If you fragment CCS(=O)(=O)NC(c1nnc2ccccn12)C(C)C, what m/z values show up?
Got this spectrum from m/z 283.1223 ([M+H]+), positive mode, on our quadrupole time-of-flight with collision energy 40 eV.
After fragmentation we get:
- >30%: 120.056 [C6H6N3+]
- 5-30%: 78.035; 93.046; 147.067 [C7H7N4+]; 174.104 [C10H12N3+]
- <5%: 72.082 [C4H10N+]; 164.075 [C6H14NO2S+]
CCS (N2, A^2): 160.6
